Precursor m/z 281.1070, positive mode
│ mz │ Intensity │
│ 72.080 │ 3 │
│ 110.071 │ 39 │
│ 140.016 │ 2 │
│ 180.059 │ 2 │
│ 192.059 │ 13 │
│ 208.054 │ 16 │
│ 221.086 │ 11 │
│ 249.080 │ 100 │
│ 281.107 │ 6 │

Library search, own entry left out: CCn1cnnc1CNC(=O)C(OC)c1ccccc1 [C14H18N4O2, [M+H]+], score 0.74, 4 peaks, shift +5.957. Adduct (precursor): [M+H]+. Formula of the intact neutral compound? C12H16N4O2S. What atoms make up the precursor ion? C12H17N4O2S+. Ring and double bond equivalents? 7. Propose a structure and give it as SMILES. COCc1nc(C)c(C(=O)N(C)c2cnn(C)c2)s1. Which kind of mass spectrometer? Orbitrap ID-X. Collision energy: NCE 20%.
